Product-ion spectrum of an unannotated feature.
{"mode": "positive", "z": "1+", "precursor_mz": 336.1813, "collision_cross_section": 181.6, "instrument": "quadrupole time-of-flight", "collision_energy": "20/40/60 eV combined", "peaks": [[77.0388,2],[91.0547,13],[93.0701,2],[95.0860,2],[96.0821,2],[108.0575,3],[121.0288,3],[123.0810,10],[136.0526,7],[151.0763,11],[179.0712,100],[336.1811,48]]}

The [M+H]+ assignment implies a neutral mass of 336.1813 - 1.0073 = 335.1740 Da.
There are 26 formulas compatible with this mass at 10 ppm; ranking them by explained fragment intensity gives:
C18H25NO5 +2.2 ppm, 99%
C16H27F2NO2S +2.9 ppm, 97%
C9H24F3N7OS +7.5 ppm, 77%
C11H25F4N5S -7.9 ppm, 64%
The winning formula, C18H25NO5, shows a +2.2 ppm deviation and RDBE 7.
Major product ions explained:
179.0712 C10H11O3+, loss of C8H15NO2
151.0763 C9H11O2+, loss of C9H15NO3
136.0526 C8H8O2+, loss of C10H18NO3
123.0810 C8H11O+, loss of C10H15NO4
91.0547 C7H7+, loss of C11H19NO5
Portions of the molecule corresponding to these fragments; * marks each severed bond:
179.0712 *C(=O)c1cc(OC)c(C)c(OC)c1
151.0763 *c1cc(OC)c(C)c(OC)c1
Solution: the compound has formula C18H25NO5 and SMILES COc1cc(C(=O)N2CCCC(CCC(=O)O)C2)cc(OC)c1C.
